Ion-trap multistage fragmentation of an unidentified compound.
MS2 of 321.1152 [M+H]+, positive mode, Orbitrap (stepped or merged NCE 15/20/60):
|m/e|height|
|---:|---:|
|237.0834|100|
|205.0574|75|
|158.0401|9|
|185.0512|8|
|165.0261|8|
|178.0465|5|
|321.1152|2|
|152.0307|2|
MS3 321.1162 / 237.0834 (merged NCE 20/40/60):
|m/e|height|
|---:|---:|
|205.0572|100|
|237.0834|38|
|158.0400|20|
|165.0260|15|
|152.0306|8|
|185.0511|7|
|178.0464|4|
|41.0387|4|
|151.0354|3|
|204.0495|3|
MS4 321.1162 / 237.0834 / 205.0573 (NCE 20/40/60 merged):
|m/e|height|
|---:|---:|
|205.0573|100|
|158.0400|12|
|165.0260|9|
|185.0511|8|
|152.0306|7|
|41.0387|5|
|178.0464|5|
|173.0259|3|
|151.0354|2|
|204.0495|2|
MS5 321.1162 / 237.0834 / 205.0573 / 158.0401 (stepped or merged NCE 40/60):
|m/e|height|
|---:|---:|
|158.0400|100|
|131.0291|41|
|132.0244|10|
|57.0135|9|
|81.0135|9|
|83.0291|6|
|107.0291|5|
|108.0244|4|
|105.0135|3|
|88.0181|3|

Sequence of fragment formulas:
C15H15F2N4O2+, minus C3H4N2O gives C12H11F2N2O+, minus CH4O gives C11H7F2N2+, minus CH2FN gives C10H5FN+
1. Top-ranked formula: C15H14F2N4O2
2. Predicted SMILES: COC1CC(c2nnc(C)o2)N(c2c(F)cc(C#N)cc2F)C1
